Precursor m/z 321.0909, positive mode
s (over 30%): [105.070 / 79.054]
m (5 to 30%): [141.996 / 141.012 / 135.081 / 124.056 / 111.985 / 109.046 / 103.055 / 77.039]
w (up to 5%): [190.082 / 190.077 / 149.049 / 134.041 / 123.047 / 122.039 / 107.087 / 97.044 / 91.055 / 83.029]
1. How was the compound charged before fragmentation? [M+H]+
2. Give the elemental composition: C15H16N2O4S
3. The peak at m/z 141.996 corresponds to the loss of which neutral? C10H13NO2
4. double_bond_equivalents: 9
5. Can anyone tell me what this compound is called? 2-{[2-(2-methoxy-5-methylphenyl)acetamido]methyl}-1,3-thiazole-4-carboxylic acid
6. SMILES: COc1ccc(C)cc1CC(=O)NCc1nc(C(=O)O)cs1
7. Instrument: Bruker timsTOF Pro 2
8. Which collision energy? 60 eV
9. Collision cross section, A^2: 174.6
